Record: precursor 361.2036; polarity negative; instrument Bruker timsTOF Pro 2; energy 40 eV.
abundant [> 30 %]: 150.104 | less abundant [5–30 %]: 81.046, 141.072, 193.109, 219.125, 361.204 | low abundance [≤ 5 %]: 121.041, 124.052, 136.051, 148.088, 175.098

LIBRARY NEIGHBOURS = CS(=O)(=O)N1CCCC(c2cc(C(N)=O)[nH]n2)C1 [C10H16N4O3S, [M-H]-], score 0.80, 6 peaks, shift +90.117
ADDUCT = [M-H]-
FORMULA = C22H26N4O
FRAGMENTS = 193.109 C9H13N4O-; 150.104 C8H12N3-; 141.072 C11H9-
GROUPS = amide; secondary amine; benzene ring; piperidine; pyrazole
SMILES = CC(Cc1ccc2ccccc2c1)NC(=O)c1c[nH]nc1C1CCCNC1
